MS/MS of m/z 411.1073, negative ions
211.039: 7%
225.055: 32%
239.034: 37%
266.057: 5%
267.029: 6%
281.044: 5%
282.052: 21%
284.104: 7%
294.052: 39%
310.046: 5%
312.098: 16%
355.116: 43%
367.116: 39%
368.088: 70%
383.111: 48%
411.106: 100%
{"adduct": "[M-H]-", "formula": "C22H20O8", "fragments": "383.111 C21H19O7-; 368.088 C20H16O7-; 367.116 C21H19O6-; 355.116 C20H19O6-; 294.052 C17H10O5-", "np_class": "Polyketides / Xanthones", "groups": "phenol, alcohol, benzene ring", "smiles": "CC(C)(O)CCc1ccc(O)c2c(=O)c3c(O)c4c(cc3oc12)OC1OC=CC41O", "name": "Austocystin D", "instrument": "Orbitrap ID-X, MSn scans merged into one pseudo-MS2", "collision_energy": "stepped or merged NCE 20/40/45/60"}
